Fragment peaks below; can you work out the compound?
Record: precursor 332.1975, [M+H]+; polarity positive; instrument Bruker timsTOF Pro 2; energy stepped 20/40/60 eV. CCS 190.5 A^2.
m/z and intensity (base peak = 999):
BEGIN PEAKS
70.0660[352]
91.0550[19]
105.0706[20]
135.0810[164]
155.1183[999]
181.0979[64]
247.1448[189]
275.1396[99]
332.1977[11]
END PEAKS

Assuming [M+H]+, subtracting the adduct gives 332.1975 - 1.0073 = 331.1902 Da for the neutral.
10 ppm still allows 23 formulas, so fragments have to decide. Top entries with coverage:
C11H25N9OS -0.2 ppm, 100%
C18H25N3O3 +1.9 ppm, 100%
C13H26ClN7O +4.5 ppm, 100%
C12H26N7O2P +5.0 ppm, 100%
C11H22FN9O2 +6.6 ppm, 100%
Coverage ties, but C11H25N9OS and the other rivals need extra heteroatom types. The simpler C18H25N3O3 is right (+1.9 ppm; RDBE 8).
Product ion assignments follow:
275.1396 C15H19N2O3+, loss of C3H7N
247.1448 C14H19N2O2+, loss of C4H7NO
181.0979 C9H13N2O2+, loss of C9H13NO
155.1183 C8H15N2O+, loss of C10H11NO2
135.0810 C9H11O+, loss of C9H15N3O2
70.0660 C4H8N+, loss of C14H18N2O3; pyrrolinium (proline/pyrrolidine immonium)
Proposed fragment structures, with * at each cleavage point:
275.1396 *C(=O)C1CCCN1C(=O)NCc1cc(C)cc(OC)c1
247.1448 *C1CCCN1C(=O)NCc1cc(C)cc(OC)c1
181.0979 *C(=O)N1CCCC1C(=O)NC1CC1
155.1183 *N1CCCC1C(=O)NC1CC1
Here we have N2-cyclopropyl-N1-[(3-methoxy-5-methylphenyl)methyl]pyrrolidine-1,2-dicarboxamide, C18H25N3O3, whose SMILES is COc1cc(C)cc(CNC(=O)N2CCCC2C(=O)NC2CC2)c1.
Caveat: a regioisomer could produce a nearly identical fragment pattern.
